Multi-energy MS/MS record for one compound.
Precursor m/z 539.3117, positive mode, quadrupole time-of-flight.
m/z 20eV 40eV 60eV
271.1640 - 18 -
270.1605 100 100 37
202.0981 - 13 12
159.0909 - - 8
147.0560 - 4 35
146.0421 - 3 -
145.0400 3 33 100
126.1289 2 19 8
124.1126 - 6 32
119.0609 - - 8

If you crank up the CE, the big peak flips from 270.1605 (C16H20N3O+) to 145.0400 (C8H5N2O+).
{"adduct": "[2M+H]+", "fragments": "270.1605 C16H20N3O+; 202.0981 C11H12N3O+; 147.0560 C8H7N2O+; 145.0400 C8H5N2O+; 126.1289 C8H16N+; 124.1126 C8H14N+", "formula": "C16H19N3O", "smiles": "C=CCN(C(=O)c1c[nH]c2ncccc12)C1CCCC1"}
